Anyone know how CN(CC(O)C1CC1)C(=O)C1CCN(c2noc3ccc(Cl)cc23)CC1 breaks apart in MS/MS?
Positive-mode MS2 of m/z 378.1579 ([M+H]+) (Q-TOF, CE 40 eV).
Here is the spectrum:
82.0662 <124>[C5H8N+] 83.0738 <48>[C5H9N+] 98.0976 <69>[C6H12N+] 152.9984 <33> 154.0064 <129>[C7H5ClNO+] 181.0171 <1000>[C8H6ClN2O+] 195.0452 <42> 207.0330 <139>[C10H8ClN2O+] 233.0476 <26>[C12H10ClN2O+] 234.0556 <38> 235.0644 <648>[C12H12ClN2O+] 263.0593 <248>[C13H12ClN2O2+]
